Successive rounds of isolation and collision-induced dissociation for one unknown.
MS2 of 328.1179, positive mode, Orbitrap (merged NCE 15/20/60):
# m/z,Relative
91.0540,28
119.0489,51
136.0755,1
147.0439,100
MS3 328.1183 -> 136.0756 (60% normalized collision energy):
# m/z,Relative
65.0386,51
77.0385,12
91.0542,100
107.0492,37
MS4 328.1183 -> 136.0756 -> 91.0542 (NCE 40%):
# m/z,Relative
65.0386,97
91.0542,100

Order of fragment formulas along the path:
C18H18NO5+ -(C10H8O4)-> C8H10NO+ -(CH3NO)-> C7H7+
Adduct	[M+H]+
Formula	C18H17NO5
Smiles	O=C(C=Cc1ccc(O)cc1)NC(Cc1ccc(O)cc1)C(=O)O
Name	(2S)-3-(4-hydroxyphenyl)-2-[3-(4-hydroxyphenyl)prop-2-enamido]propanoic acid
